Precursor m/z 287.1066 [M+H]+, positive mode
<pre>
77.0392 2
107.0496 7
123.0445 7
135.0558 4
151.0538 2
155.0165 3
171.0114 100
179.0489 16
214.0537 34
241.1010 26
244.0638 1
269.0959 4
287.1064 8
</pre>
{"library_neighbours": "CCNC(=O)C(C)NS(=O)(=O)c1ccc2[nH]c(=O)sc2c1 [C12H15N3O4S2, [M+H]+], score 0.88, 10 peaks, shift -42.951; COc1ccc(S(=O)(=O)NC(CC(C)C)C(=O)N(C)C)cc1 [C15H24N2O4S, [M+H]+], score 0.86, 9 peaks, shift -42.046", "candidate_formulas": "C12H24ClFS2 (+0.4 ppm), C12H16ClFN4O (-1.2 ppm), C12H18N2O4S (+2.1 ppm), C7H19ClN6O2S (+5.1 ppm), C9H22N2O4S2 (-9.7 ppm); 42 CHNOPSFCl formulas within 10 ppm", "formula": "C12H18N2O4S", "diagnostic_ions": "77.0392 = phenyl", "smiles": "COc1ccc(S(=O)(=O)NC(C)C(=O)N(C)C)cc1", "instrument": "Bruker timsTOF Pro 2", "collision_energy": "20 eV", "ccs": "162.4"}
